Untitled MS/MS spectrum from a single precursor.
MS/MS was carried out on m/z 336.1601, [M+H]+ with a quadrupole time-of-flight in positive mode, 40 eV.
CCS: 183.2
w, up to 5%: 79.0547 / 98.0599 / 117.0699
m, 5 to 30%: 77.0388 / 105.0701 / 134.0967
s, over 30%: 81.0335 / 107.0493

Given [M+H]+, one obtains M = 336.1601 - 1.0073 = 335.1528 Da.
42 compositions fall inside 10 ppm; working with C21H21NO3 (+2.0 ppm; RDBE 12).
Interpretation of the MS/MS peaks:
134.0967 C9H12N+, loss of C12H10O3
107.0493 C7H7O+, loss of C14H15NO2; hydroxybenzyl
105.0701 C8H9+, loss of C13H13NO3
81.0335 C5H5O+, loss of C16H17NO2
77.0388 C6H5+, loss of C15H17NO3; phenyl
Everything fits N-[(furan-2-yl)methyl]-N-[(4-hydroxyphenyl)methyl]-2-(4-methylphenyl)acetamide, C21H21NO3, SMILES Cc1ccc(CC(=O)N(Cc2ccc(O)cc2)Cc2ccco2)cc1.
